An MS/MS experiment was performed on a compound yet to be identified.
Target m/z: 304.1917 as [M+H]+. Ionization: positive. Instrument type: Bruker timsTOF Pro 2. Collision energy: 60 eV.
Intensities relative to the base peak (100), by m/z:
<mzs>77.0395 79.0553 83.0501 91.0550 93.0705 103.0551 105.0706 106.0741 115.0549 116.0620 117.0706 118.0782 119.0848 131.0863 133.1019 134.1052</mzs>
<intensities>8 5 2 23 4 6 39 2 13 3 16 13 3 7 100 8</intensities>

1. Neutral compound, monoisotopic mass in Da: 303.1834
2. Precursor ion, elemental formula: C18H26NO3+
3. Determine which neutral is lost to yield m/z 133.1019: C8H13NO3
4. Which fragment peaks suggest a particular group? 91.0550 = benzyl/tropylium, 77.0395 = phenyl
5. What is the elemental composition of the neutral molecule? C18H25NO3
6. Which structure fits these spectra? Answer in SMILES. Cc1cc(C)c(CC(=O)N2CCOCC23CCOC3)c(C)c1
